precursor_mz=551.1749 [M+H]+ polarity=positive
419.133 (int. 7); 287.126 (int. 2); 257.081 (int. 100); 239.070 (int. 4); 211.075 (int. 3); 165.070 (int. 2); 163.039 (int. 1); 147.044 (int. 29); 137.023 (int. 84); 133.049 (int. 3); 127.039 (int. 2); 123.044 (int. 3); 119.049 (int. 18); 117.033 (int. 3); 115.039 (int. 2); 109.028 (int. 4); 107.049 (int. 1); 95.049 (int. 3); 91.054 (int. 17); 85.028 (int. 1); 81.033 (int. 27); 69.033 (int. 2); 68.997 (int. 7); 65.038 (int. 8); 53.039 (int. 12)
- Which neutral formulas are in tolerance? C22H28FN8O4PS (+0.1 ppm), C26H30O13 (-1.8 ppm), C19H30N6O11S (-3.1 ppm), C21H24F6N8OS (-4.0 ppm), C22H33F2N4O4PS2 (+5.0 ppm); 319 CHNOPSFCl formulas within 5 ppm
- Neutral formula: C26H30O13
- Compound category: Phenylpropanoids and polyketides > Flavonoids
- Notes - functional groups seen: ketone; phenol; alcohol; glycoside; benzene ring
- Structure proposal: O=C(C=Cc1ccc(OC2OC(CO)C(O)C(O)C2OC2OCC(O)(CO)C2O)cc1)c1ccc(O)cc1O
- Name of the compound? Isoliquiritin apioside
- Reported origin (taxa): Glycyrrhiza uralensis, Glycyrrhiza inflata, among others
- Instrument: Orbitrap ID-X, MSn scans merged into one pseudo-MS2
- Which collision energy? stepped or merged NCE 15/20/40/60
